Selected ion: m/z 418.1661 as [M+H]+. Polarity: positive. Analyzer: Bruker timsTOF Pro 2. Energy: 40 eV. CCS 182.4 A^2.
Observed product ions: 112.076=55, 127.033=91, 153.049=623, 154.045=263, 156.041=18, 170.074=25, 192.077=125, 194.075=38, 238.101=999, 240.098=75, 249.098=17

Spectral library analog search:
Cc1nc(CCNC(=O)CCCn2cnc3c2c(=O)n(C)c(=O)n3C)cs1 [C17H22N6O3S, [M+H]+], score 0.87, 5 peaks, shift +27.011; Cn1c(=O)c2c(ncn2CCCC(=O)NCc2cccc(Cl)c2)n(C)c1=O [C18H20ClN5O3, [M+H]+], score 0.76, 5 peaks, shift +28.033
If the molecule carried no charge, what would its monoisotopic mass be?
417.1583
Chemical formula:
C18H23N7O3S
Give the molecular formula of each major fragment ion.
238.101 C11H16N3OS+, 154.045 C6H8N3S+, 153.049 C7H9N2S+
Structure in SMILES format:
n1cn(CCCC(=O)N2CCN(c3nccs3)CC2)c2c(=O)n(C)c(=O)n(C)c12
